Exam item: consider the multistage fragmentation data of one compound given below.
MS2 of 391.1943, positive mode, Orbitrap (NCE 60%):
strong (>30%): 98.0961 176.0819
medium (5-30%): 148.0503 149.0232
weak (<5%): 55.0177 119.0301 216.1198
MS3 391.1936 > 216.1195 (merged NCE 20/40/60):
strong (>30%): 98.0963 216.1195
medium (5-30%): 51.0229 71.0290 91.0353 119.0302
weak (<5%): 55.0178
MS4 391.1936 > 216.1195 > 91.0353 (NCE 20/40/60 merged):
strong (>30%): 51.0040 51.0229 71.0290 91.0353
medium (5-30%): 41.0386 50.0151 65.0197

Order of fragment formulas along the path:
C20H25F2N4O2+ -(C9H9N3O)-> C11H16F2NO+ -(C7H11NO)-> C4H5F2+
1. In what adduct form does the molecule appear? [M+H]+
2. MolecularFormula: C20H24F2N4O2
3. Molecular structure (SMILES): O=C(C1CC(F)(F)C1)N1CCC(COc2ccc3nc(C4CC4)cn3n2)CC1
